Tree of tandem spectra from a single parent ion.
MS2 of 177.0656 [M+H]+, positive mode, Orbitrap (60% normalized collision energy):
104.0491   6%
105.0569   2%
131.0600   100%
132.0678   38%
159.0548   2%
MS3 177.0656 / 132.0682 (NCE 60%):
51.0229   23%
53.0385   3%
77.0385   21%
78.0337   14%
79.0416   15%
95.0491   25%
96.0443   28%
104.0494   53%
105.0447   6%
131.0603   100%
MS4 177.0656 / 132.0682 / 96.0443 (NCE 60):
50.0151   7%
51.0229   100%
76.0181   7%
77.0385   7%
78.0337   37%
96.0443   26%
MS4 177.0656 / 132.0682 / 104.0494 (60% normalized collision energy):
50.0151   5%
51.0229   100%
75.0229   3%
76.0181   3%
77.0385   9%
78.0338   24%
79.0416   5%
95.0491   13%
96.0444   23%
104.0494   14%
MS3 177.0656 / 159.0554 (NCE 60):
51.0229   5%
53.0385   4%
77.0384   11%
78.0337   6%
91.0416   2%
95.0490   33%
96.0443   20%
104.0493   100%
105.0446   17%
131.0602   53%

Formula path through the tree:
C9H9N2O2+, minus CHO2 gives C8H8N2+, minus CH2N gives C7H6N+
C9H9N2O2+, minus H2O gives C9H7N2O+
Neutral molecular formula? C9H8N2O2
What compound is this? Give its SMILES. O=C(O)Cc1c[nH]c2cnccc12
